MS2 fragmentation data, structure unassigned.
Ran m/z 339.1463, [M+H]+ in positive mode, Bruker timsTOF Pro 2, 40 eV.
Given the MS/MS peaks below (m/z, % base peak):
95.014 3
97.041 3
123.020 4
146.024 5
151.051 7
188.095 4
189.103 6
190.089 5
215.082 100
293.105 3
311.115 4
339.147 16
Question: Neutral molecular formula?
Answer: C18H18N4O3
Question: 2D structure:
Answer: CCn1nc(C(=O)Nc2ccc(-c3nc(C)c(C)o3)cc2)ccc1=O
Question: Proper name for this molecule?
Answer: N-[4-(4,5-dimethyl-1,3-oxazol-2-yl)phenyl]-1-ethyl-6-oxo-1,6-dihydropyridazine-3-carboxamide
